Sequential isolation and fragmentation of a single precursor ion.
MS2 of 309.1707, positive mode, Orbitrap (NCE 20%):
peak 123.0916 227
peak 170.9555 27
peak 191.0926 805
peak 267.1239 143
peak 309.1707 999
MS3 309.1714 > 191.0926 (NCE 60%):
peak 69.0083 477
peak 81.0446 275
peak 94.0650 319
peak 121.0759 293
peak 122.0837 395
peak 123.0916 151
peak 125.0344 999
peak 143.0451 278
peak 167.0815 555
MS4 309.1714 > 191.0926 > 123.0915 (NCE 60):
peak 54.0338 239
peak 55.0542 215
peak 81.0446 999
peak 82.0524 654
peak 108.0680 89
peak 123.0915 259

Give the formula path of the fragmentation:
C18H21N4O+ -(C9H10)-> C9H11N4O+ -(C2N2O)-> C7H11N2+
{"adduct": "[M+H]+", "formula": "C18H20N4O", "smiles": "CC(Cc1noc(-c2cnc3n2CCCC3)n1)c1ccccc1"}
